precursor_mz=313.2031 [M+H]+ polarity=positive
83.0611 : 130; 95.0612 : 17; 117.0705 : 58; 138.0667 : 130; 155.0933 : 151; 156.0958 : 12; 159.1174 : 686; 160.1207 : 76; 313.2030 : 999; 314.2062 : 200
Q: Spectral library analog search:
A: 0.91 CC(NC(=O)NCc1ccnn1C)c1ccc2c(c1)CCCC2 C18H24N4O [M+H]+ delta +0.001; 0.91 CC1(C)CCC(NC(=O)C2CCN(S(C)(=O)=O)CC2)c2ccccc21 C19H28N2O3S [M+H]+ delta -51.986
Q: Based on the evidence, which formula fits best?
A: C18H24N4O
Q: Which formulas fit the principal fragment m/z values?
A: 159.1174 C12H15+; 155.0933 C6H11N4O+; 138.0667 C6H8N3O+; 117.0705 C9H9+; 83.0611 C4H7N2+
Q: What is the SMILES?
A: CC(C)c1ccc2c(c1)C(NC(=O)NCc1ccnn1C)CC2
Q: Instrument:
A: Bruker timsTOF Pro 2
Q: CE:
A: 20 eV
Q: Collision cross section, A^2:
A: 184.5
